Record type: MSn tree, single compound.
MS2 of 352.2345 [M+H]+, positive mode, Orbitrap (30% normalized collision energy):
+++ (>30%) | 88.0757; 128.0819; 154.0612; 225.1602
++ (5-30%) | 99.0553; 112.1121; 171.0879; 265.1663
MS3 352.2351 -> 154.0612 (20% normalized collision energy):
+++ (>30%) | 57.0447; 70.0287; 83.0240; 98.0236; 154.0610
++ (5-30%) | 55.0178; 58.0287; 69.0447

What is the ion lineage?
C17H30N5O3+ -(C11H22N2O)-> C6H8N3O2+
1. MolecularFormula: C17H29N5O3
2. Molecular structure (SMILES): n1oc(CCNC(=O)NCC2(N3CCOCC3)CCCCC2)nc1C
